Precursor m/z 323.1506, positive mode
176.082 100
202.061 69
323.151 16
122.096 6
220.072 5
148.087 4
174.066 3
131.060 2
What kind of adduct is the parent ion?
[M+H]+
Neutral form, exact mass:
322.1430
Which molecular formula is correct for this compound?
C18H18N4O2
Precursor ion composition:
C18H19N4O2+
SMILES:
Cc1cccc(NC(=O)Nc2c(C)nc3ccccn3c2=O)c1C
Instrument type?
Orbitrap ID-X
Energy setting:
NCE 30
